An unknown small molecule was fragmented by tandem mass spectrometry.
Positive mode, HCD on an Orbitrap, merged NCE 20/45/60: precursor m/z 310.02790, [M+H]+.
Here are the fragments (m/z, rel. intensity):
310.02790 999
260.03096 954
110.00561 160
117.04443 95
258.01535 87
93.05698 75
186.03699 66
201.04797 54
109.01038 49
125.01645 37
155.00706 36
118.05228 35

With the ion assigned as [M+H]+, the free molecule has mass 310.02790 - 1.0073 = 309.0206.
Mass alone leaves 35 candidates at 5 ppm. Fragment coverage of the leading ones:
C13H9F2N3S2 +0.1 ppm, 100%
C8H12F4NO3PS -1.7 ppm, 92%
C11H11F3NO2PS +2.0 ppm, 92%
C10H10F3N3OS2 -3.6 ppm, 93%
Scoring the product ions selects C13H9F2N3S2 (mass error +0.1 ppm, RDBE 10).
So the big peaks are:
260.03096 C12H10N3S2+, loss of CF2
258.01535 C12H8N3S2+, loss of CH2F2
Possible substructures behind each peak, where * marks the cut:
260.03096 *Sc1nnc(-c2cccs2)n1-c1ccccc1
258.01535 *Sc1nnc(-c2cccs2)n1-c1ccccc1
Assigned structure c1csc(-c2nnc(SC(F)F)n2-c2ccccc2)c1; molecular formula C13H9F2N3S2.
